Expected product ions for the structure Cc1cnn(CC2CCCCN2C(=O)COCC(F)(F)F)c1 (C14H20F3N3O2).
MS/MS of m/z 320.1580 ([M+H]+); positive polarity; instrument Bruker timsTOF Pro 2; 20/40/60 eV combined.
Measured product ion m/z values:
strong (>30%): 238.105 [C10H15F3NO2+]
medium (5-30%): 98.097 [C6H12N+] 113.021 [C3H4F3O+] 320.158 [C14H21F3N3O2+]
weak (<5%): 210.110 [C9H15F3NO+]
